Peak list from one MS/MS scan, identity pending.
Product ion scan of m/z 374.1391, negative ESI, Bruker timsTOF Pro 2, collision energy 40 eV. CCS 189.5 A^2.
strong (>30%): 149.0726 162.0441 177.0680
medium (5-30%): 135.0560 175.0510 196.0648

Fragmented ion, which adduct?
[M-H]-
Exact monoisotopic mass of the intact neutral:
375.1462
Molecular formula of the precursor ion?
C18H21ClN5O2-
Annotated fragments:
196.0648 C9H11ClN3-; 149.0726 C8H9N2O-; 135.0560 C7H7N2O-
Which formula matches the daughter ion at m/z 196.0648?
C9H11ClN3-
Going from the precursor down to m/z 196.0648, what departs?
C9H10N2O2
Candidate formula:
C18H22ClN5O2
Q: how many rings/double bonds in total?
10
List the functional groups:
amide; pyridine; piperazine; pyrimidine; aryl chloride
What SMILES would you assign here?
C1CN(C(=O)CCc2c(C)nc(C)[nH]c2=O)CCN1c1ccc(Cl)cn1
